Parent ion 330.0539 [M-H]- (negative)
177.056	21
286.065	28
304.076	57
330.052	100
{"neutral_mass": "331.0611", "candidate_formulas": "C17H14ClNO4 (+0.1 ppm), C15H16ClF2NOS (+0.8 ppm), C11H6F5N7 (+2.1 ppm), C11H14F4NO4P (+4.6 ppm); 41 CHNOPSFCl formulas within 5 ppm", "formula": "C17H14ClNO4", "groups": "carboxylic acid, imide, benzene ring, aryl chloride", "smiles": "O=C(O)c1cc(N2C(=O)C3C4C=CC(CC4)C3C2=O)ccc1Cl", "instrument": "Orbitrap ID-X", "collision_energy": "NCE 20%"}
